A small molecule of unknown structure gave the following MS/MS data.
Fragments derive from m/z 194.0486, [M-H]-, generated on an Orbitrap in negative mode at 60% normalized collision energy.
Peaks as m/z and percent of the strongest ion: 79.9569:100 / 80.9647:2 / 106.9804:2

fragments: 79.9569 O3S-
diagnostic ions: 79.9569 = SO3 radical anion
formula: C6H13NO4S
rdbe: 1
groups: tertiary amine, sulfonic acid, morpholine
name: MES
smiles: O=S(=O)(O)CCN1CCOCC1
